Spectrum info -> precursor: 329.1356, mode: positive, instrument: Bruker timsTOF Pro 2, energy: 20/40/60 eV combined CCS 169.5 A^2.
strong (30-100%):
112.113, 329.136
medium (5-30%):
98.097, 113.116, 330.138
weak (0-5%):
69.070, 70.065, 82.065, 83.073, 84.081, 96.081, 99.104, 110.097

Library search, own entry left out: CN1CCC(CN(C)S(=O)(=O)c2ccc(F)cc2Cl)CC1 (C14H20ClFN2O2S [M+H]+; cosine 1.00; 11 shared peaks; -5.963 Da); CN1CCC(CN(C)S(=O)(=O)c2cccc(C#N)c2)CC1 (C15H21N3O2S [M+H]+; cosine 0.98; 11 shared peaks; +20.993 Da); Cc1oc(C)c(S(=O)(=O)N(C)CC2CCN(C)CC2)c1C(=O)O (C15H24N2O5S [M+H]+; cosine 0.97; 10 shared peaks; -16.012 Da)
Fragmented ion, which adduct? [M+H]+
Anyone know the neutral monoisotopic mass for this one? 328.1279
Candidate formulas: C15H24N2O2S2 (+1.2 ppm), C14H20F4O4 (-4.4 ppm), C17H22F2O2S (-7.7 ppm), C19H20O5 (-8.4 ppm); 57 CHNOPSFCl formulas within 10 ppm
Give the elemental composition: C15H24N2O2S2
Please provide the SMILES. CSc1ccccc1S(=O)(=O)N(C)CC1CCN(C)CC1
Library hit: N-methyl-N-[(1-methylpiperidin-4-yl)methyl]-2-(methylsulfanyl)benzene-1-sulfonamide
